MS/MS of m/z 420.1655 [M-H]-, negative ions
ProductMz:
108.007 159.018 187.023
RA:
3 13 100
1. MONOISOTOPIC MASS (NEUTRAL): 421.1726
2. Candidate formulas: C20H22F3N5O2 (+0.5 ppm), C19H29F2NO5S (-1.6 ppm), C15H33Cl2N3O6 (-4.4 ppm), C19H30ClF2N3OS (-9.1 ppm); 134 CHNOPSFCl formulas within 10 ppm
3. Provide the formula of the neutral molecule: C20H22F3N5O2
4. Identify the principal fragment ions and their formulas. 187.023 C6H2F3N4-
5. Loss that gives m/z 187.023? C14H19NO2
6. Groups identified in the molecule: benzene ring; trifluoromethyl
7. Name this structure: N-{[4-(4-ethoxyphenyl)oxan-4-yl]methyl}-3-(trifluoromethyl)-[1,2,4]triazolo[4,3-b]pyridazin-6-amine
8. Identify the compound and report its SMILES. CCOc1ccc(C2(CNc3ccc4nnc(C(F)(F)F)n4n3)CCOCC2)cc1
9. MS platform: Bruker timsTOF Pro 2
10. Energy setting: 60 eV
11. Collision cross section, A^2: 199.7
